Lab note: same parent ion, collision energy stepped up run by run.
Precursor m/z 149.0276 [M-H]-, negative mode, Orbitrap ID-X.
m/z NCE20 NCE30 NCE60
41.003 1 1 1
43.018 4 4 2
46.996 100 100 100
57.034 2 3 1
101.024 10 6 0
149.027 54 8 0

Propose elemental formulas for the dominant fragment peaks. 101.024 C4H5O3-, 46.996 CH3S-
Which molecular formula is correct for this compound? C5H10O3S
Which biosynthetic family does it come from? Fatty acids / Fatty Acids and Conjugates / Hydroxy fatty acids
Proposed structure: CSCCC(O)C(=O)O
Chemical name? 2-Hydroxy-4-(methylthio)butyric acid
Biological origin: Arabidopsis thaliana
